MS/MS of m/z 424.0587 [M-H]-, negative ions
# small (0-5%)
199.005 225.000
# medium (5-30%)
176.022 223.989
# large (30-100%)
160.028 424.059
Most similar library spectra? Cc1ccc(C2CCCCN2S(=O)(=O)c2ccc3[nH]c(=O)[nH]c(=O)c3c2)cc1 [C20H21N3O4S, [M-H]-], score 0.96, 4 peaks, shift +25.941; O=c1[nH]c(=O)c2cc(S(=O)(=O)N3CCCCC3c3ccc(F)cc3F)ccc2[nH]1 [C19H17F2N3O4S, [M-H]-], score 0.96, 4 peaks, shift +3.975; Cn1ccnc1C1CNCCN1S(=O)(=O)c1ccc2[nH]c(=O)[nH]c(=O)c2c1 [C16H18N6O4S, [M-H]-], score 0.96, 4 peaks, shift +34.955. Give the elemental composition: C18H14F3N3O4S. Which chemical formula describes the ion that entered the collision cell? C18H13F3N3O4S-. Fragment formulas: 160.028 C8H4N2O2-. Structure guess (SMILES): O=c1[nH]c(=O)c2cc(S(=O)(=O)N3CCc4c(cccc4C(F)(F)F)C3)ccc2[nH]1. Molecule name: 6-{[5-(trifluoromethyl)-1,2,3,4-tetrahydroisoquinolin-2-yl]sulfonyl}-1,2,3,4-tetrahydroquinazoline-2,4-dione. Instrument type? Bruker timsTOF Pro 2. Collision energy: 40 eV. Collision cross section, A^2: 201.9.
